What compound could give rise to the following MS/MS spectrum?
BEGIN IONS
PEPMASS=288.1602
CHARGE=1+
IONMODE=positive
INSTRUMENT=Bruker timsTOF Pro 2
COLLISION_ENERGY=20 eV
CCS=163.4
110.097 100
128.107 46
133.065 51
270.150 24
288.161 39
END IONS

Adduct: [M+H]+
Formula: C17H21NO3
Smiles: O=C(C1CCc2cccc(O)c21)N1CCCC2CC21CO
